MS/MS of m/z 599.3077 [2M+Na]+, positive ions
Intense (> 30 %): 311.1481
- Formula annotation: C15H20N4O2
- Assign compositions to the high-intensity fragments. 311.1481 C15H20N4NaO2+
- Instrument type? Bruker timsTOF Pro 2
- CE: 20 eV
- CCS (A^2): 243.5
